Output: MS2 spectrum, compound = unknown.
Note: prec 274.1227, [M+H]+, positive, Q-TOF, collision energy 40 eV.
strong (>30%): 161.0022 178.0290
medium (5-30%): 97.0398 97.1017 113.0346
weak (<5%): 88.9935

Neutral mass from [M+H]+: 274.1227 - 1.0073 = 273.1154 Da.
24 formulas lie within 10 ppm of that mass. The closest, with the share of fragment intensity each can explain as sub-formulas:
C11H17ClFN5 -0.8 ppm, 93%
C8H20FN3O4S -1.6 ppm, 89%
C11H19N3O3S +2.6 ppm, 100%
C14H15F4N +5.0 ppm, 88%
C9H16FN7S -6.5 ppm, 95%
Since C11H19N3O3S explains more fragment intensity than any rival, it was chosen (+2.6 ppm, RDBE 4).
Fragment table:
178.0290 C4H8N3O3S+, loss of C7H12
161.0022 C4H5N2O3S+, loss of C7H15N
97.1017 C7H13+, loss of C4H7N3O3S
97.0398 C4H5N2O+, loss of C7H15NO2S
Fragmentation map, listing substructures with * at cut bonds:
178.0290 *NS(=O)(=O)c1c(N)noc1C
161.0022 *S(=O)(=O)c1c(N)noc1C
97.1017 *C1CCCC1(C)C
97.0398 *c1c(N)noc1C
Taken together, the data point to 3-amino-N-(2,2-dimethylcyclopentyl)-5-methyl-1,2-oxazole-4-sulfonamide (C11H19N3O3S; Cc1onc(N)c1S(=O)(=O)NC1CCCC1(C)C).
